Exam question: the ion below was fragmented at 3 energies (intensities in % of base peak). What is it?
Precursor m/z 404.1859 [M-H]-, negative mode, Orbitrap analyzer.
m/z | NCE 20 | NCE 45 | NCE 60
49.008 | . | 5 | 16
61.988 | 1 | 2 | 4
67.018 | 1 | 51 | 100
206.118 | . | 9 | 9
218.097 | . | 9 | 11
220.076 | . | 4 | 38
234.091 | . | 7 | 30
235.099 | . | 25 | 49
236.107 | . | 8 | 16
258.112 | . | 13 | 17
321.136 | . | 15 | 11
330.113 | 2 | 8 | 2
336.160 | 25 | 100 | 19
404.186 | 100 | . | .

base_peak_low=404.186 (C25H26NO4-); base_peak_high=67.018 (C4H3O-)
{"fragments": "336.160 C21H22NO3-, 321.136 C20H19NO3-, 258.112 C15H16NO3-, 236.107 C16H14NO-, 234.091 C16H12NO-, 220.076 C15H10NO-, 218.097 C16H12N-, 67.018 C4H3O-", "formula": "C25H27NO4", "smiles": "CCCCOC(=O)C1=C(C)NC2=C(C(=O)CC(c3ccccc3)C2)C1c1ccco1"}
